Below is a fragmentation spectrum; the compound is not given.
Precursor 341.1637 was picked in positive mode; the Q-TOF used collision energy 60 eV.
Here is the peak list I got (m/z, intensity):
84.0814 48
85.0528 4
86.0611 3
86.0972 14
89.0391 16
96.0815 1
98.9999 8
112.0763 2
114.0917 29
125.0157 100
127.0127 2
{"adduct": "[M+H]+", "formula": "C17H25ClN2O3", "smiles": "CCN1CCOC(C(=O)N(CCCO)Cc2cccc(Cl)c2)C1"}
